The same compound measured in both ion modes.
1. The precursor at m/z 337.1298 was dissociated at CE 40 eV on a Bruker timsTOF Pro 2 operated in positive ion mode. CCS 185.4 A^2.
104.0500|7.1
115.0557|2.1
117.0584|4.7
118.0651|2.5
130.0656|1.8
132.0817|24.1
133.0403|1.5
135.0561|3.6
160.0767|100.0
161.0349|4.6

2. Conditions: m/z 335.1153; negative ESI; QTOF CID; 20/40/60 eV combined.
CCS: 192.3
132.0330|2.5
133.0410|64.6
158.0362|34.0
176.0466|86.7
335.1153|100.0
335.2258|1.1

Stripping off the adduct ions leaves 336.1225 from 337.1298 as [M+H]+, 336.1226 from 335.1153 as [M-H]-.
What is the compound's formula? C18H16N4O3
Assign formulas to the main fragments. from the [M+H]+ precursor, 161.0349 C8H5N2O2+; 160.0767 C10H10NO+; 132.0817 C9H10N+; 117.0584 C8H7N+; 104.0500 C7H6N+
Compound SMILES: O=C(NC1CC(=O)N(c2ccccc2)C1)c1ccc2[nH]c(=O)[nH]c2c1
Compound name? 2-oxo-N-(5-oxo-1-phenylpyrrolidin-3-yl)-2,3-dihydro-1H-1,3-benzodiazole-5-carboxamide
